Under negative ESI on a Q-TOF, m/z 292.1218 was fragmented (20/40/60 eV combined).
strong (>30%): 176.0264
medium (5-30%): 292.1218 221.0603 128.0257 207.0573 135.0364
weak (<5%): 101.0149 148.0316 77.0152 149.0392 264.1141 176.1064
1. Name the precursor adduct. [M-H]-
2. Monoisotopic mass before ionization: 293.1288
3. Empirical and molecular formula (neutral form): C13H16FN5O2
4. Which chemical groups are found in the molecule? amide; methoxy; benzene ring; aryl fluoride
5. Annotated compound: N-{3-fluoro-4-[1-(propan-2-yl)-1H-1,2,3,4-tetrazol-5-yl]phenyl}-2-methoxyacetamide
6. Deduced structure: COCC(=O)Nc1ccc(-c2nnnn2C(C)C)c(F)c1
